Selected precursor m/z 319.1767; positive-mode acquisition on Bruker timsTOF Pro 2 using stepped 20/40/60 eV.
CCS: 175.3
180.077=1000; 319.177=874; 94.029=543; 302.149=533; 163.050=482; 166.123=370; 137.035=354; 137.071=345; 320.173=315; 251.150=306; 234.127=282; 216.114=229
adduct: [M+H]+
neutral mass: 318.1692
formula: C16H22N4O3
fragments: 302.149 C16H20N3O3+; 251.150 C12H19N4O2+; 180.077 C8H10N3O2+; 166.123 C10H16NO+; 163.050 C8H7N2O2+; 137.071 C7H9N2O+; 137.035 C6H5N2O2+; 94.029 C5H4NO+
smiles: CC1(C)CN(C(=O)C2CC2)CCN1C(=O)c1cc(C(N)=O)c[nH]1
